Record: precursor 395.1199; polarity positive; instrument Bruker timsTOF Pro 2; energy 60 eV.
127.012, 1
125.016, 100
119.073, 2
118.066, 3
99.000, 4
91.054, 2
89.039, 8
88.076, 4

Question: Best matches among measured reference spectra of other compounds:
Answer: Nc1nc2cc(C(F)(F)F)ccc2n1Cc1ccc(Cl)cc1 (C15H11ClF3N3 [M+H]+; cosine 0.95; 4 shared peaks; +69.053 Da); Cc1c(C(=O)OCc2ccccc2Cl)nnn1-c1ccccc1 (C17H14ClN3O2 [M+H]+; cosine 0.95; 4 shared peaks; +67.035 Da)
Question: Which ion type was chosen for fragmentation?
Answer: [M+H]+
Question: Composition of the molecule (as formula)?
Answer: C19H23ClN2O3S
Question: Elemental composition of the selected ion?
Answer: C19H24ClN2O3S+
Question: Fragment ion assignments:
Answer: 125.016 C7H6Cl+; 89.039 C7H5+; 88.076 C4H10NO+
Question: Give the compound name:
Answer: 1-(3-chlorophenyl)-N-[2-(morpholin-4-yl)-2-phenylethyl]methanesulfonamide
Question: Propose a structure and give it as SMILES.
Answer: c1c(Cl)cccc1CS(=O)(=O)NCC(c1ccccc1)N1CCOCC1
